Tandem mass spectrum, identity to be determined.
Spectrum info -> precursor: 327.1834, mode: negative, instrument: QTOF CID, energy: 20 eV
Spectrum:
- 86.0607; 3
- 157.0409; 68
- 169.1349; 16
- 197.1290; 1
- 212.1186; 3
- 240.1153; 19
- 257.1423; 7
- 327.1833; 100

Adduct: [M-H]-
Formula: C18H24N4O2
Smiles: CC(C)C(=O)NC1CCCN(C(=O)CNc2ccc(C#N)cc2)C1
